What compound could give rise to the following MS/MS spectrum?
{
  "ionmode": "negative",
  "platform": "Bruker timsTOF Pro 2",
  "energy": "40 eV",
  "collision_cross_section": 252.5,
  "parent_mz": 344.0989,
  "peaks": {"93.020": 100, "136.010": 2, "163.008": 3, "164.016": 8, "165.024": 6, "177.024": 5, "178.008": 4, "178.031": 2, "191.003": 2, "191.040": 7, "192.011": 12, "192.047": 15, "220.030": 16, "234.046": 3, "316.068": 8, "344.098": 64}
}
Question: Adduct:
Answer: [M-H]-
Question: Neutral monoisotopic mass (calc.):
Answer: 345.1060
Question: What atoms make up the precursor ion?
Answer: C16H15FN5OS-
Question: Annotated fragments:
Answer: 316.068 C14H11FN5OS-, 220.030 C8H6N5OS-, 192.011 C7H4N4OS-
Question: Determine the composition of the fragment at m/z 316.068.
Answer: C14H11FN5OS-
Question: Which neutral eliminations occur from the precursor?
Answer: C2H4 (ethylene) to 316.068
Question: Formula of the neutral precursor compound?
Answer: C16H16FN5OS
Question: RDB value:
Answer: 11
Question: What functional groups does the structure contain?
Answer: amide, benzene ring, thiazole, aryl fluoride
Question: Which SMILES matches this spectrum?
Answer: CCN(Cc1cccc(F)c1)C(=O)c1sc(-c2nnc[nH]2)nc1C
Question: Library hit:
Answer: N-ethyl-N-[(3-fluorophenyl)methyl]-4-methyl-2-(4H-1,2,4-triazol-3-yl)-1,3-thiazole-5-carboxamide
